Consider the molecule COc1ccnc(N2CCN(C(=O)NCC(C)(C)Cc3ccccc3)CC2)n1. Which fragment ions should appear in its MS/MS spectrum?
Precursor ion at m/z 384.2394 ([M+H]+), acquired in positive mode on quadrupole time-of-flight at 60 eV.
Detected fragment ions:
83.0613 (11, C4H7N2+), 91.0549 (10, C7H7+), 95.0612 (14, C5H7N2+), 96.0452 (8, C5H6NO+), 109.0404 (26, C5H5N2O+), 124.0875 (9, C6H10N3+), 152.0825 (100, C7H10N3O+), 178.0983 (12, C9H12N3O+)
CCS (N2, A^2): 185.6
